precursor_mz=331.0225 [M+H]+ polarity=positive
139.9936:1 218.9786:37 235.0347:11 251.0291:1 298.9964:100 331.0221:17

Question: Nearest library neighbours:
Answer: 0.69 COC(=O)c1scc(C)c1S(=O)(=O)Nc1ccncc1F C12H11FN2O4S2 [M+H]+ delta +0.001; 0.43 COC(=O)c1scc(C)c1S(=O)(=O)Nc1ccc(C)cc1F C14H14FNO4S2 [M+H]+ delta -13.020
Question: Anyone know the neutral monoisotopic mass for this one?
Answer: 330.0144
Question: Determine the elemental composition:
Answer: C12H11FN2O4S2
Question: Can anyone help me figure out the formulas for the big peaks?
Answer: 298.9964 C11H8FN2O3S2+, 218.9786 C7H7O4S2+
Question: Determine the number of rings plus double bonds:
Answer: 8
Question: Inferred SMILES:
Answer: COC(=O)c1scc(C)c1S(=O)(=O)Nc1ncccc1F
Question: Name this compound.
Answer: methyl 3-[(3-fluoropyridin-2-yl)sulfamoyl]-4-methylthiophene-2-carboxylate
Question: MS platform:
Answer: Bruker timsTOF Pro 2
Question: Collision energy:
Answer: 20 eV
Question: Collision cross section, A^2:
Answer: 164.4
